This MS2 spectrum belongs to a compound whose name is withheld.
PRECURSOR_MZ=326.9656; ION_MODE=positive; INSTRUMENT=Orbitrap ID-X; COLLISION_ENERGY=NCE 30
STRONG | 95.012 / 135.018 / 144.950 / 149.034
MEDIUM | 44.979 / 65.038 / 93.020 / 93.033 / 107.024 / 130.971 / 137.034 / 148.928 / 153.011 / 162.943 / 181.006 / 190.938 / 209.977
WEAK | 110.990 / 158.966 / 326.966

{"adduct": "[M+H]+", "formula": "C12H7ClN2O3S2", "groups": "ketone, thioether, furan, thiophene, aryl chloride", "smiles": "O=C(CSc1nnc(-c2ccco2)o1)c1ccc(Cl)s1", "name": "1-(5-chloro-2-thienyl)-2-{[5-(2-furyl)-1,3,4-oxadiazol-2-yl]sulfanyl}ethanone"}
